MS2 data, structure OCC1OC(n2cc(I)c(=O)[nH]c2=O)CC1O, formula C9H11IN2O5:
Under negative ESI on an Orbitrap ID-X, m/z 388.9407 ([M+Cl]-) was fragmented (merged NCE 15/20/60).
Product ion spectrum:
msms <- data.frame(Mz = c(236.9158, 352.9629, 41.9981, 126.9046, 388.9398),
  intensity = c(100, 79, 38, 15, 4))
